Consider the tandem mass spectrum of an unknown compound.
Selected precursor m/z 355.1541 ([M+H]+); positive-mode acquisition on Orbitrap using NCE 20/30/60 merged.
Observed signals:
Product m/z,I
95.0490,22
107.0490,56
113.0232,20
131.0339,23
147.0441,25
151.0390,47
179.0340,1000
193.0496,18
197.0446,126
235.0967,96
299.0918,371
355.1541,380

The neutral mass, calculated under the [M+H]+ assumption, is 355.1541 - 1.0073 = 354.1468 Da.
Formula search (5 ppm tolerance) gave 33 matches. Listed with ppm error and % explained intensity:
C21H22O5 +0.3 ppm, 100%
C19H24F2O2S +0.9 ppm, 100%
C16H25F3O3S -2.3 ppm, 75%
C18H23FO6 -2.9 ppm, 79%
C15H23N4O4P +3.2 ppm, 72%
Parsimony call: C21H22O5 (+0.3 ppm, RDBE 11) beats C19H24F2O2S, which covers the fragments equally but needs more heteroatom kinds.
Formulas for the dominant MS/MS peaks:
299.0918 C17H15O5+, loss of butene (C4H8)
235.0967 C13H15O4+, loss of C8H8O
179.0340 C9H7O4+, loss of C12H16O
151.0390 C8H7O3+, loss of C13H16O2
107.0490 C7H7O+, loss of C14H16O4; hydroxybenzyl
Substructure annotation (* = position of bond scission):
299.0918 *Cc1c(O)cc(OC)c2c1OC(c1ccc(O)cc1)CC2=O
235.0967 *Oc1c(CC=C(C)C)c(O)cc(OC)c1C(*)=O
107.0490 *C(*)c1ccc(O)cc1
Thus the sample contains Isoxanthohumol(Sophora) (C21H22O5), drawn as c1cc(O)ccc1C1CC(=O)c2c(OC)cc(O)c(CC=C(C)C)c2O1.
Heads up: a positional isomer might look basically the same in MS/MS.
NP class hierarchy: Shikimates and Phenylpropanoids / Flavonoids
Note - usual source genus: Humulus
